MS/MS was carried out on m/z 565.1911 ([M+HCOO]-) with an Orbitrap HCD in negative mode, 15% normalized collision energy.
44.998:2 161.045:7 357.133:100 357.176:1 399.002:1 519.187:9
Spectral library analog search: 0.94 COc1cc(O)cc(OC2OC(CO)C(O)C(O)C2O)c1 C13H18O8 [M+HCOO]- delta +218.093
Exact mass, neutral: 520.1945
Formulas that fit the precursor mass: C18H35F2N4O7PS (-0.6 ppm), C18H36N2O13S (-1.8 ppm), C18H27F3N10O3S (-2.2 ppm), C26H32O11 (-3.0 ppm); 216 CHNOPSFCl formulas within 5 ppm
Formula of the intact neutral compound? C26H32O11
Interpreted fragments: 519.187 C26H31O11-; 357.133 C20H21O6-; 161.045 C6H9O5-
Neutral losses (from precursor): CH2O2 (formic acid from the adduct) to 519.187
Which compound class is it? Lignans, neolignans and related compounds > Lignan glycosides
State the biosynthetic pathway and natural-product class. Shikimates and Phenylpropanoids > Lignans > Furofuranoid lignans
Connectivity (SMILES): COc1cc(C2OCC3C(c4ccc(OC5OC(CO)C(O)C(O)C5O)c(OC)c4)OCC23)ccc1O
Name: Epipinoresinol-4'-O-|A-D-glucoside
Known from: Cistanche tubulosa, Cistanche phelypaea, Balanophora japonica and 13 more
